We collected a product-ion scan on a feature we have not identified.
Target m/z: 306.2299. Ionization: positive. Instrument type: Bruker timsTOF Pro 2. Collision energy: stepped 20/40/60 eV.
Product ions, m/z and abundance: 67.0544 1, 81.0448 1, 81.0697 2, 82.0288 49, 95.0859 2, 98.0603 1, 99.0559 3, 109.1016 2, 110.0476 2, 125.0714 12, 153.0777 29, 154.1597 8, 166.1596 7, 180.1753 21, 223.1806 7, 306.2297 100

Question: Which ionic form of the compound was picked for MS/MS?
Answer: [M+H]+
Question: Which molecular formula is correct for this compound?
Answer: C16H27N5O
Question: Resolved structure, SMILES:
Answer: C1CCC2(CC1)CCN(CCNC(=O)c1cn(C)nn1)CC2
Question: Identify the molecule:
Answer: N-(2-{3-azaspiro[5.5]undecan-3-yl}ethyl)-1-methyl-1H-1,2,3-triazole-4-carboxamide
